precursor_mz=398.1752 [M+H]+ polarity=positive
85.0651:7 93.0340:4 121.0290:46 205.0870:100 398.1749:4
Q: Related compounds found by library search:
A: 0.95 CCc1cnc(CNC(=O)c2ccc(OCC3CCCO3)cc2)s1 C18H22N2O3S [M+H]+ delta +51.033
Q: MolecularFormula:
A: C18H27N3O5S
Q: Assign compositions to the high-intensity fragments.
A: 205.0870 C12H13O3+; 121.0290 C7H5O2+; 93.0340 C6H5O+; 85.0651 C5H9O+
Q: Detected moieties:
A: amide, sulfonamide, benzene ring, piperazine
Q: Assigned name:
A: N,N-dimethyl-4-{4-[(oxolan-2-yl)methoxy]benzoyl}piperazine-1-sulfonamide
Q: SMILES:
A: CN(C)S(=O)(=O)N1CCN(C(=O)c2ccc(OCC3CCCO3)cc2)CC1
Q: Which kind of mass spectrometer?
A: Bruker timsTOF Pro 2
Q: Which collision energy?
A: 20/40/60 eV combined
Q: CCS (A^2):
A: 199.8
